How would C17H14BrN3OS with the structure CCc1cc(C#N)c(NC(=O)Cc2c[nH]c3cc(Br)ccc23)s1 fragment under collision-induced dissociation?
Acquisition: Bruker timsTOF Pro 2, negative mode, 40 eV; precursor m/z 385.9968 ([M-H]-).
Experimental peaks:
124.022 999 C6H6NS-
78.921 220 Br-
385.998 153 C17H13BrN3OS-
151.033 146 C7H7N2S-
150.026 123 C7H6N2S-
207.977 120 C9H7BrN-
205.960 107 C9H5BrN-
135.002 55 C6H3N2S-
117.046 49
136.009 41 C6H4N2S-
233.956 34 C10H5BrNO-
136.023 26 C7H6NS-
CCS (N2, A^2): 187.7
